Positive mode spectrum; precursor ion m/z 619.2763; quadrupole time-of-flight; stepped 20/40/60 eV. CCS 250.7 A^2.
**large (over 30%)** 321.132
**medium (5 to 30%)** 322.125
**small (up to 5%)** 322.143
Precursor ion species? [2M+Na]+
So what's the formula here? C16H18N4O2
